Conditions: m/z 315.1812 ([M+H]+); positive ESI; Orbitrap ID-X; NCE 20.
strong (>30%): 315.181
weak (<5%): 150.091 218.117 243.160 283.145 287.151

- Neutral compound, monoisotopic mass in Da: 314.1743
- Formula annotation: C17H22N4O2
- Interpreted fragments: 287.151 C15H19N4O2+
- Mass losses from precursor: C2H4 (ethylene) to 287.151
- Detected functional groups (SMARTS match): carbamate; benzene ring; piperazine; pyrazole
- Translate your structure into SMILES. CCOC(=O)N1CCN(c2cc(C)nn2-c2ccccc2)CC1
